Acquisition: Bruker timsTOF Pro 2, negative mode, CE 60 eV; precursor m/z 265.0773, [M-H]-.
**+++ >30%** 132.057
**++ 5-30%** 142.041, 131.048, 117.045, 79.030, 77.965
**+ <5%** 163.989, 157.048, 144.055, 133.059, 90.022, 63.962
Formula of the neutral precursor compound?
C11H14N4O2S
Calculated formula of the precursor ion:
C11H13N4O2S-
Assign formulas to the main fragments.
132.057 C7H6N3-, 117.045 C7H5N2-, 77.965 NO2S-
Which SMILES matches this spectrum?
Cn1ncc2cc(S(=O)(=O)NC3(C)CC3)cnc21
